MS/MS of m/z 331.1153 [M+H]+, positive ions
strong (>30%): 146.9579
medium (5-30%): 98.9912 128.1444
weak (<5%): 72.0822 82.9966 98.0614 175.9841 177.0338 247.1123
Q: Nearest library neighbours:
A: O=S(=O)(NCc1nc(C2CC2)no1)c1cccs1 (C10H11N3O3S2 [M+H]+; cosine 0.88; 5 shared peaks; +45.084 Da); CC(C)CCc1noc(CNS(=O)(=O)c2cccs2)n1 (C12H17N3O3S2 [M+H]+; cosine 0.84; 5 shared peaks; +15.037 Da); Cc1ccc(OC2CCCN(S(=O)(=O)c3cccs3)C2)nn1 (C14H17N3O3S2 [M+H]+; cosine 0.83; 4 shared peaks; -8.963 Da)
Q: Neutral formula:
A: C14H22N2O3S2
Q: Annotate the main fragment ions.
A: 146.9579 C4H3O2S2+, 128.1444 C8H18N+, 72.0822 C4H10N+
Q: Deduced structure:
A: C1CC1N(CCC(C)C)C(=O)CNS(=O)(=O)c1cccs1
Q: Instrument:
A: Bruker timsTOF Pro 2
Q: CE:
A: 40 eV
Q: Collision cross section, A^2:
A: 177.8
